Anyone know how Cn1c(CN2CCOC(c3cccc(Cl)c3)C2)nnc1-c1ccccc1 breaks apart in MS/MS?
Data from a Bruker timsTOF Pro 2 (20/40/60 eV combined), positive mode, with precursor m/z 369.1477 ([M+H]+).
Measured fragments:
<moz>369.148 210.069 180.058 160.088 151.032 145.089 144.082 139.032 130.066 128.063 125.016 103.055</moz>
<abundance>100 71 27 29 3 4 3 6 7 2 11 6</abundance>
<label>"C20H22ClN4O+" "C11H13ClNO+" "C10H11ClN+" "C9H10N3+" "C9H8Cl+" "C10H11N+" "C10H10N+" "C8H8Cl+" "C9H8N+" "C10H8+" "C7H6Cl+" "C8H7+"</label>
